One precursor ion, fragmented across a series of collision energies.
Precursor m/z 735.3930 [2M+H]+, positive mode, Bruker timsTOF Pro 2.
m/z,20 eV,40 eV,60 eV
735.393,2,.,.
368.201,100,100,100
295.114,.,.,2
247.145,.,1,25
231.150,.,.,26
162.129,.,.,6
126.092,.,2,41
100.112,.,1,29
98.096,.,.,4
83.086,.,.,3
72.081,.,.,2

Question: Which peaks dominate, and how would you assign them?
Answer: 231.150 C14H19N2O+, 126.092 C7H12NO+, 100.112 C6H14N+
Question: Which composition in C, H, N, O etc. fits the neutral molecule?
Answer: C18H29N3O3S
Question: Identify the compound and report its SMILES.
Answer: CCN(CC)S(=O)(=O)c1ccc(CNC(=O)N2CCCCCC2)cc1
